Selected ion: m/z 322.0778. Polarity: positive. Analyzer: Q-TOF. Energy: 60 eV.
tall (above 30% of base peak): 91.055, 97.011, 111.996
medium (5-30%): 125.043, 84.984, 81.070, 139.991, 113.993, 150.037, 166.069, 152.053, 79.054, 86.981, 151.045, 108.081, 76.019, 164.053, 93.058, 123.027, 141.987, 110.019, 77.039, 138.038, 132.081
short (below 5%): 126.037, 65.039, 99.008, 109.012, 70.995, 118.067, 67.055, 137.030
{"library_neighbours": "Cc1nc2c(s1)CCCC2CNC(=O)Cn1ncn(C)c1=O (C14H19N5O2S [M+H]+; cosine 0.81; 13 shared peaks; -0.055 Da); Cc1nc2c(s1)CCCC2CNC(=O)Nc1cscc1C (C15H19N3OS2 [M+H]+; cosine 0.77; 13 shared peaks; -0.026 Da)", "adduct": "[M+H]+", "formula": "C15H16ClN3OS", "smiles": "Cc1nc2c(s1)CCCC2CNC(=O)c1ccncc1Cl"}
